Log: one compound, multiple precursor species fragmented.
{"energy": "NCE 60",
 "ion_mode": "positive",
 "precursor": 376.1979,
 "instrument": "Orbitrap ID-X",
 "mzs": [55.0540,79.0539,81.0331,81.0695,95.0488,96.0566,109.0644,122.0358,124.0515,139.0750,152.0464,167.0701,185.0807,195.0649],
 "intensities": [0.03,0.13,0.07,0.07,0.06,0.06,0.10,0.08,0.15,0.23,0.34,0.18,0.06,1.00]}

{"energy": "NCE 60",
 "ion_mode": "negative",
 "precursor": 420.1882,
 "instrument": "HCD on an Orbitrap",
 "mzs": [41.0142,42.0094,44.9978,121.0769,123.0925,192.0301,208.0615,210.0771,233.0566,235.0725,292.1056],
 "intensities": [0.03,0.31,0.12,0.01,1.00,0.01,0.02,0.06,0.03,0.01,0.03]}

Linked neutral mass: 375.1906 from 376.1979 as [M+H]+; 375.1900 from 420.1882 as [M+HCOO]-
Q: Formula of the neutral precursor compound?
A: C18H25N5O4
Q: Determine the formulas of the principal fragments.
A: from the [M+HCOO]- precursor, 210.0771 C10H12NO4-
Q: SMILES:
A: C1CCCCC1n1nnnc1CNC(=O)c1cc(OC)c(OC)c(OC)c1
